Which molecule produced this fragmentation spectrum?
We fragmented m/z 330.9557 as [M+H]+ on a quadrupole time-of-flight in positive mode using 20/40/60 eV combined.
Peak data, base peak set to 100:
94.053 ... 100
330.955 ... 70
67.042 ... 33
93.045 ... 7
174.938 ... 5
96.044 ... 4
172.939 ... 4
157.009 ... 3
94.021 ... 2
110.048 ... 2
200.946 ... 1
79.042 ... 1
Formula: C11H8BrFN2O2S
Smiles: O=S(=O)(Nc1ccncc1)c1ccc(F)c(Br)c1
Name: 3-bromo-4-fluoro-N-(pyridin-4-yl)benzene-1-sulfonamide
